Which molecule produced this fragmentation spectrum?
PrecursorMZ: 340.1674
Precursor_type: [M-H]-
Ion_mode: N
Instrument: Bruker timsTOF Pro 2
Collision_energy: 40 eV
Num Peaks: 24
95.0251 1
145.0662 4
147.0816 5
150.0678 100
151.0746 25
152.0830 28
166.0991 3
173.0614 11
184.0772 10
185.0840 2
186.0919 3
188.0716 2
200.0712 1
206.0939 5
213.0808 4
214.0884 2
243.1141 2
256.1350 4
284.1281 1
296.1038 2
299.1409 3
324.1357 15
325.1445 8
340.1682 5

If [M-H]- is correct, the neutral compound is 340.1674 + 1.0073 = 341.1747 Da.
Got 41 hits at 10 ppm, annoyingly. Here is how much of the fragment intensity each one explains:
C12H23N9OS +0.1 ppm, 98%
C19H23N3O3 +2.2 ppm, 100%
C14H24ClN7O +4.7 ppm, 95%
C13H24N7O2P +5.2 ppm, 99%
C12H20FN9O2 +6.7 ppm, 100%
Result: C19H23N3O3 (+2.2 ppm, RDBE 10). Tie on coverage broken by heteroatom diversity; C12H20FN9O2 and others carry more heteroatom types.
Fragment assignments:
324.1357 C18H18N3O3-, loss of CH4
184.0772 C12H10NO-, loss of C7H12N2O2
173.0614 C11H9O2-, loss of C8H13N3O
152.0830 C7H10N3O-, loss of C12H12O2
150.0678 C7H8N3O-, loss of C12H14O2
Matched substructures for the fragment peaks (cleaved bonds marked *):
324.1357 *c1noc(C2CCN(C(=O)C3CCCc4c(O)cccc43)CC2)n1
173.0614 *C(=O)C1CCCc2c(O)cccc21
152.0830 *c1noc(C2CCN(*)CC2)n1
150.0678 *c1noc(C2CCN(*)CC2)n1
Final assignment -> 5-[4-(3-methyl-1,2,4-oxadiazol-5-yl)piperidine-1-carbonyl]-5,6,7,8-tetrahydronaphthalen-1-ol, C19H23N3O3, Cc1noc(C2CCN(C(=O)C3CCCc4c(O)cccc43)CC2)n1
